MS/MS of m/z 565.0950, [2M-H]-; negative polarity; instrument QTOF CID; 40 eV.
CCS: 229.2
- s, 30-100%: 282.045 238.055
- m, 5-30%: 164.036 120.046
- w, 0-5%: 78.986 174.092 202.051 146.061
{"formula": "C12H13NO5S", "precursor_ion": "C24H25N2O10S2-", "fragments": "282.045 C12H12NO5S-, 238.055 C11H12NO3S-, 164.036 C8H6NO3-, 120.046 C7H6NO-", "groups": "carboxylic acid; amide; sulfone; benzene ring", "smiles": "O=C(O)c1cccc(C(=O)NC2CCS(=O)(=O)C2)c1", "name": "3-[(1,1-dioxo-1lambda6-thiolan-3-yl)carbamoyl]benzoic acid"}
